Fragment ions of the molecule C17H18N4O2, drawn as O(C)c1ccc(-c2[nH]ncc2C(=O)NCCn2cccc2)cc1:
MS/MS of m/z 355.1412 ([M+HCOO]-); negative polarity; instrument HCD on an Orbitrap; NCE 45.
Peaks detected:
strong (>30%): 158.0479 173.0714 294.1122 309.1359
medium (5-30%): 214.0621 228.0770 242.0935 293.1045
